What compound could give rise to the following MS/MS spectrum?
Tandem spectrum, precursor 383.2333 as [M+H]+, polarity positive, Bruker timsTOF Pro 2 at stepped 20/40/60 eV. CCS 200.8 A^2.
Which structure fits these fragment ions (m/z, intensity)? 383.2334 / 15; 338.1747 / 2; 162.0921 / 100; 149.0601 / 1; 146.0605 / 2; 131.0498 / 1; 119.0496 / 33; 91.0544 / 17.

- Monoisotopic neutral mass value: 382.2256
- What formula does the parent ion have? C23H31N2O3+
- Suggest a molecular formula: C23H30N2O3
- Structural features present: amide; tertiary amine; benzene ring
- Resolved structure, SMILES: CCOc1cc2c(cc1OCC)CN(C(=O)c1ccccc1CN(C)C)CC2
